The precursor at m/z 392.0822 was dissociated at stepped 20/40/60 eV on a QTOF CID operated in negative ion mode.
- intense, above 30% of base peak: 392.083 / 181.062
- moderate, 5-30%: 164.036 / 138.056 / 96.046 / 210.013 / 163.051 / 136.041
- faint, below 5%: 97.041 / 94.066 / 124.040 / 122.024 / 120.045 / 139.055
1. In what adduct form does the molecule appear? [M-H]-
2. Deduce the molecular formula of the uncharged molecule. C18H17ClFN3O4
3. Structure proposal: N(C(=O)Cn1c(C)cc(O)cc1=O)C1CC(=O)N(c2ccc(Cl)c(F)c2)C1
